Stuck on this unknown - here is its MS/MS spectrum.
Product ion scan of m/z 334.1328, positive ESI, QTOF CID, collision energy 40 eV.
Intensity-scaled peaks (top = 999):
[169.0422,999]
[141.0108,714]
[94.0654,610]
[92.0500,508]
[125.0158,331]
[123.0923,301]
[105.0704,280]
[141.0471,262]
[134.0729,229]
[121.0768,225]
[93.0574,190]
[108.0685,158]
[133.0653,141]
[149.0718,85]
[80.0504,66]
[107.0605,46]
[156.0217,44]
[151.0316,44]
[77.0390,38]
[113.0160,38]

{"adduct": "[M+H]+", "formula": "C17H20ClN3O2", "smiles": "CCOc1cc(Cl)ccc1CNC(=O)N(C)Cc1cccnc1", "name": "3-[(4-chloro-2-ethoxyphenyl)methyl]-1-methyl-1-[(pyridin-3-yl)methyl]urea"}
